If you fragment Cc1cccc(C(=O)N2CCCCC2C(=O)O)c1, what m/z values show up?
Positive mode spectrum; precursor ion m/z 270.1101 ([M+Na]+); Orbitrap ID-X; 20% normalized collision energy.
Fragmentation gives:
1) 270.1099;1.00
2) 159.0413;0.66
3) 106.0623;0.63
4) 84.0804;0.09
5) 175.0368;0.06
